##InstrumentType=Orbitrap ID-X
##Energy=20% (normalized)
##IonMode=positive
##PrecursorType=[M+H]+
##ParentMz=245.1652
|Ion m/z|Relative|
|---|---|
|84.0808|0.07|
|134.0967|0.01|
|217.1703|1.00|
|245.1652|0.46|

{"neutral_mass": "244.1576", "candidate_formulas": "C15H20N2O (+1.5 ppm), C12H21FN2O2 (-3.2 ppm)", "formula": "C15H20N2O", "precursor_ion": "C15H21N2O+", "neutral_losses": "CO (carbon monoxide) to 217.1703", "diagnostic_ions": "84.0808 = tetrahydropyridinium (piperidine type)", "class": "Organic acids and derivatives > Carboxylic acids and derivatives > Amino acids, peptides, and analogues", "smiles": "O=C1NC(Cc2ccccc2)CN2CCCCC12", "name": "Verruculotoxin", "reported_from": "Talaromyces verruculosus"}
